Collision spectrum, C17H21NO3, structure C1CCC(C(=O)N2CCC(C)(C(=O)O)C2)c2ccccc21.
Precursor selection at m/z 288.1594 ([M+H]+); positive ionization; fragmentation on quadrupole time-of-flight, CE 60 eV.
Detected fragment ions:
strong (>30%): 91.0548 [C7H7+] 131.0863 [C10H11+]
medium (5-30%): 84.0814 [C5H10N+] 115.0548 [C9H7+] 116.0624 [C9H8+] 129.0703 [C10H9+]
weak (<5%): 103.0546 [C8H7+] 128.0625 [C10H8+]
CCS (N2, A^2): 164.4
